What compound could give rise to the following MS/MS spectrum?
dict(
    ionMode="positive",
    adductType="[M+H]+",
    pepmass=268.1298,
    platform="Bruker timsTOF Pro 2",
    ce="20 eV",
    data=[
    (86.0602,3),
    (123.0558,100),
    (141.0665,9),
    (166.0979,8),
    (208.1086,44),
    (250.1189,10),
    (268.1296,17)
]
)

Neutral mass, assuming [M+H]+: 268.1298 - 1.0073 = 267.1225 Da.
Even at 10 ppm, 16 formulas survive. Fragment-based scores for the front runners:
C12H17N3O4 +2.3 ppm, 100%
C13H13N7 -2.7 ppm, 64%
C10H14FN7O -7.0 ppm, 94%
C12H18ClN5 -9.5 ppm, 64%
C12H17N3O4 explains the most fragment signal, so it is taken as the formula (+2.3 ppm, 6 rings plus double bonds).
My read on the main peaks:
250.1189 C12H16N3O3+, loss of water (H2O)
208.1086 C10H14N3O2+, loss of acetic acid (C2H4O2)
166.0979 C8H12N3O+, loss of C4H6O3
123.0558 C6H7N2O+, loss of C6H11NO3
Pieces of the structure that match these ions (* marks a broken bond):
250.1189 *C(=O)CC1COCCN1C(=O)c1cc(C)n(C)n1
208.1086 *C1COCCN1C(=O)c1cc(C)n(C)n1
166.0979 *CCN(*)C(=O)c1cc(C)n(C)n1
123.0558 *C(=O)c1cc(C)n(C)n1
Result: 2-[4-(1,5-dimethyl-1H-pyrazole-3-carbonyl)morpholin-3-yl]acetic acid | C12H17N3O4 | Cc1cc(C(=O)N2CCOCC2CC(=O)O)nn1C
Isomers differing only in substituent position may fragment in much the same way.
